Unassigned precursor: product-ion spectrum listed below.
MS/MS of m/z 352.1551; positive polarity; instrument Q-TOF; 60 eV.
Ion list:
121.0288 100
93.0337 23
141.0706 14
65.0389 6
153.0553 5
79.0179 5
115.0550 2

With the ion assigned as [M+H]+, the free molecule has mass 352.1551 - 1.0073 = 351.1478.
Formula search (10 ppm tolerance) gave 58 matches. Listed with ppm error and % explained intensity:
C14H21N7O2S +0.2 ppm, 100%
C18H22FNO5 -1.1 ppm, 100%
C21H21NO4 +2.2 ppm, 100%
C11H19F2N7O4 +3.3 ppm, 100%
C16H22ClN5O2 +4.6 ppm, 100%
Candidate C21H21NO4 preferred (+2.2 ppm, RDBE 12); candidates such as C14H21N7O2S achieve the same coverage only with more heteroatom kinds.
Working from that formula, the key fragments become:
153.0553 C8H9O3+, loss of C13H13NO
141.0706 C11H9+, loss of C10H13NO4
121.0288 C7H5O2+, loss of C14H17NO2
93.0337 C6H5O+, loss of C15H17NO3
65.0389 C5H5+, loss of C16H17NO4
Substructures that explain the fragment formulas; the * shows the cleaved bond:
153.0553 *Cc1cc(C(=O)OC)c(C)o1
141.0706 *Cc1ccc2ccccc2c1
121.0288 *Cc1cc(C(*)=O)c(C)o1
93.0337 *Cc1cc(*)c(C)o1
Formula C21H21NO4 - structure c12ccccc1ccc(CC(=O)N(C)Cc1cc(C(=O)OC)c(C)o1)c2.
